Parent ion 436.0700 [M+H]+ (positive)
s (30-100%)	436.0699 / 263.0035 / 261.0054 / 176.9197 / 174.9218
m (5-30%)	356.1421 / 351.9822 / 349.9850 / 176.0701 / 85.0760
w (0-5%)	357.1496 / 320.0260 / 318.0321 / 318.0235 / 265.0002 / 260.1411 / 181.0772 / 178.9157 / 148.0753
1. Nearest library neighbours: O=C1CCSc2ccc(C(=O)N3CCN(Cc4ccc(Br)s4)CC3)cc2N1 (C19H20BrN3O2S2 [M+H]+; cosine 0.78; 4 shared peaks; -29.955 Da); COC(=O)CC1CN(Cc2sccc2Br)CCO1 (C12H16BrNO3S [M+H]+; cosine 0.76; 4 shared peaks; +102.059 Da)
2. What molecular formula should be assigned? C19H22BrN3O2S
3. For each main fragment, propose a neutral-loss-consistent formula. 356.1421 C19H22N3O2S+, 261.0054 C9H14BrN2S+, 176.0701 C10H10NO2+, 174.9218 C5H4BrS+, 85.0760 C4H9N2+
4. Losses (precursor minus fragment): BrH (hydrogen bromide) to 356.1421
5. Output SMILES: c1(Br)ccc(CN2CCN(C(=O)CNC(=O)Cc3ccccc3)CC2)s1
6. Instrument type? Bruker timsTOF Pro 2
7. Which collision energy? 20 eV
8. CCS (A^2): 191.0
